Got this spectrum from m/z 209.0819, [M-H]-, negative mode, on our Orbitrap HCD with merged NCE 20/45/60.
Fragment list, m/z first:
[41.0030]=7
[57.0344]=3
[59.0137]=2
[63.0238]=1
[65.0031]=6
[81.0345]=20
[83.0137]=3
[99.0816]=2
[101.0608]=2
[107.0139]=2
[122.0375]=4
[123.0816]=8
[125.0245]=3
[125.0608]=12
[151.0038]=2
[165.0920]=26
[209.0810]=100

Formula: C11H14O4
Smiles: CC(C)CC(=O)c1c(O)cc(O)cc1O
Name: phlorisovalerophenone
